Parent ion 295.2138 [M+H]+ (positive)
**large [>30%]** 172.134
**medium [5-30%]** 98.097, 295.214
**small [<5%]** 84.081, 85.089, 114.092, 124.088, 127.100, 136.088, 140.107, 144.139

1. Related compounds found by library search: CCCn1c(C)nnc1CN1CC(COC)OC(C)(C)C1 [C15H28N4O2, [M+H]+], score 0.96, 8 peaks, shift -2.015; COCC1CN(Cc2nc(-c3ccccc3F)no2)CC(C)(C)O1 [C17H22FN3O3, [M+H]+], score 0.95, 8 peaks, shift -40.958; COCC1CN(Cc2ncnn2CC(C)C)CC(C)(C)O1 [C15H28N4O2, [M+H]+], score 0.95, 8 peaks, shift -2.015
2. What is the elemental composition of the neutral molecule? C15H26N4O2
3. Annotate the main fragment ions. 172.134 C9H18NO2+; 98.097 C6H12N+; 84.081 C5H10N+
4. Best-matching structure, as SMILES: COCC1CN(Cc2nnc(C3CC3)n2C)CC(C)(C)O1
5. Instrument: Bruker timsTOF Pro 2
6. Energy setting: 20/40/60 eV combined
7. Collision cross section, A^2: 172.3
